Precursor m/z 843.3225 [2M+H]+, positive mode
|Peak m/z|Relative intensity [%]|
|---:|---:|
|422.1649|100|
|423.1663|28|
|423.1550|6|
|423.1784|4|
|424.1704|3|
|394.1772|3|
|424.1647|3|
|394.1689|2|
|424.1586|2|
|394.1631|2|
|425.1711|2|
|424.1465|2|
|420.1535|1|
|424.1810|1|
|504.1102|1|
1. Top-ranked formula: C22H23N5O2S
2. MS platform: Bruker timsTOF Pro 2
3. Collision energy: 40 eV
